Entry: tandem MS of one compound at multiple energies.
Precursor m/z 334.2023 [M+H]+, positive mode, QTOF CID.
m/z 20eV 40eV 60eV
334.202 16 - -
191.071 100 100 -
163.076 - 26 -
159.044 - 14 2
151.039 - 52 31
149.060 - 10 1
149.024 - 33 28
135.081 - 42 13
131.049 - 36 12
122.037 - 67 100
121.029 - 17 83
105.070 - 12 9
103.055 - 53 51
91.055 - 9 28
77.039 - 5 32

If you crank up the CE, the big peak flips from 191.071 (C11H11O3+) to 122.037 (C7H6O2+).
Which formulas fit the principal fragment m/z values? 191.071 C11H11O3+, 163.076 C10H11O2+, 159.044 C10H7O2+, 151.039 C8H7O3+, 149.060 C9H9O2+, 149.024 C8H5O3+, 135.081 C9H11O+, 131.049 C9H7O+
Formula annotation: C19H27NO4
Name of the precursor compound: 1-[3-methoxy-4-(prop-2-en-1-yloxy)benzoyl]-4-(methoxymethyl)azepane
Structure, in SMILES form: C=CCOc1ccc(C(=O)N2CCCC(COC)CC2)cc1OC
